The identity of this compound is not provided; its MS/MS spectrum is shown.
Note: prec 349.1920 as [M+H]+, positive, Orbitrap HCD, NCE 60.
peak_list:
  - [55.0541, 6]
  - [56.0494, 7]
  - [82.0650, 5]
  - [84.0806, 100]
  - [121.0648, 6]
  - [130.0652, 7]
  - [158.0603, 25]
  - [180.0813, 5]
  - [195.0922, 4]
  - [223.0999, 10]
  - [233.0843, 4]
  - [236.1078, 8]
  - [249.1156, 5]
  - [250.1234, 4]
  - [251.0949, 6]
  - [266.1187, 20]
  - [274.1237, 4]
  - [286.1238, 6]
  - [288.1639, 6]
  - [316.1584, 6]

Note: [M+H]+ assumed; M = 349.1920 - 1.0073 = 348.1847 Da.
For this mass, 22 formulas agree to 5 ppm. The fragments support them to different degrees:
C9H23F3N8O3 +0.6 ppm, 72%
C13H26FN6O2P +2.4 ppm, 77%
C22H24N2O2 +2.7 ppm, 95%
C12H22F2N8O2 +3.9 ppm, 85%
C14H28N4O4S +4.6 ppm, 72%
Final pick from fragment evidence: C22H24N2O2, at +2.7 ppm, RDBE 12.
Assigned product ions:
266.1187 C17H16NO2+, loss of C5H9N
236.1078 C16H14NO+, loss of C6H11NO
223.0999 C15H13NO+, loss of C7H12NO
158.0603 C10H8NO+, loss of C12H17NO
84.0806 C5H10N+, loss of C17H15NO2; tetrahydropyridinium (piperidine type)
Matched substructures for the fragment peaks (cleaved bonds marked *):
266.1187 *C(O)c1cc(-c2ccc(OC)cc2)nc2ccccc12
236.1078 *c1cc(-c2ccc(OC)cc2)nc2ccccc12
158.0603 *c1cc(C(*)O)c2ccccc2n1
84.0806 *C1CCCCN1
It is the C22H24N2O2 compound drawn as COc1ccc(-c2cc(C(O)C3CCCCN3)c3ccccc3n2)cc1.
